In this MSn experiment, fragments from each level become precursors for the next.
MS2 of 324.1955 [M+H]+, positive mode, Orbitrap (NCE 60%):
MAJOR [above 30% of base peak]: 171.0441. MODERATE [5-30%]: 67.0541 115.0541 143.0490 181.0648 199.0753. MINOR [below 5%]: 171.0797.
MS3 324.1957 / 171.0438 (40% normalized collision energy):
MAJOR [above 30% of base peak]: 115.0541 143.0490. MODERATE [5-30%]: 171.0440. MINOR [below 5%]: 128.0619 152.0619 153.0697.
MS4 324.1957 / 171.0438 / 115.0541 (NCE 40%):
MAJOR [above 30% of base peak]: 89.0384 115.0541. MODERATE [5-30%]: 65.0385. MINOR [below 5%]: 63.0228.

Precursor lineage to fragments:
C21H26NO2+, minus C10H19N gives C11H7O2+, minus C2O2 gives C9H7+
- What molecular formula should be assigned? C21H25NO2
- Deduced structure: O(CC)c1ccc2ccccc2c1C(=O)NCCC1=CCCCC1
- Any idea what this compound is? N-[2-(1-cyclohexen-1-yl)ethyl]-2-ethoxy-1-naphthamide
